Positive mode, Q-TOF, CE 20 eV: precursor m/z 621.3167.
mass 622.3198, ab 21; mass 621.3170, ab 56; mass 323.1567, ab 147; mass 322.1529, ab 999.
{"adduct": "[2M+Na]+", "neutral_mass": "299.1634", "formula": "C17H21N3O2"}
